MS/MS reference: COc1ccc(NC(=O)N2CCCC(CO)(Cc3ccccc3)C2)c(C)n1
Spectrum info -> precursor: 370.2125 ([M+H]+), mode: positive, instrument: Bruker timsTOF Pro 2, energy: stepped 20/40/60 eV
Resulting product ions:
| m/e | Intensity [%] |
| ---: | ---: |
| 370.213 | 41 |
| 206.154 | 18 |
| 188.144 | 3 |
| 165.066 | 100 |
| 150.043 | 26 |
| 133.040 | 8 |
| 122.048 | 7 |
| 105.045 | 5 |
Ion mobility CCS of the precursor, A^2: 190.5
